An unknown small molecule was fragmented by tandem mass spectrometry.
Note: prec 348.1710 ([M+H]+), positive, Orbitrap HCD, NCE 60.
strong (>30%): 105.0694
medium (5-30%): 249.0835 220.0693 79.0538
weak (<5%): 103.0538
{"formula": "C21H21N3O2", "groups": "amide, benzene ring", "smiles": "Cc1ccc(Cn2nc(C(=O)NC(C)c3ccccc3)ccc2=O)cc1"}
